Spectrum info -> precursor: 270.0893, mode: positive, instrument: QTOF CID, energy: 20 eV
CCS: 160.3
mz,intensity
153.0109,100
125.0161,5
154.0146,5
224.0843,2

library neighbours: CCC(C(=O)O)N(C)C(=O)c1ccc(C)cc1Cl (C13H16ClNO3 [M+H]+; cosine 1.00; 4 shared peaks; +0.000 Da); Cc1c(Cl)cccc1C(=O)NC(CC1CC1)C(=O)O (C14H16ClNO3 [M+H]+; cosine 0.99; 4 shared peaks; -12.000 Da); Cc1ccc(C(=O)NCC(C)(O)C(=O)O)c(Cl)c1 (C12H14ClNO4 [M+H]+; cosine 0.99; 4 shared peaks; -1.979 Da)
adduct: [M+H]+
candidate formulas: C13H16ClNO3 (+0.6 ppm), C11H18ClF2NS (+1.4 ppm), C9H17F2N3S2 (-4.4 ppm), C11H13ClFN5 (-8.7 ppm); 24 CHNOPSFCl formulas within 10 ppm
formula: C13H16ClNO3
fragments: 153.0109 C8H6ClO+; 125.0161 C7H6Cl+
groups: carboxylic acid; amide; benzene ring; aryl chloride
name: (2R)-2-[(3-chloro-2-methylphenyl)formamido]-3-methylbutanoic acid
smiles: Cc1c(Cl)cccc1C(=O)NC(C(=O)O)C(C)C
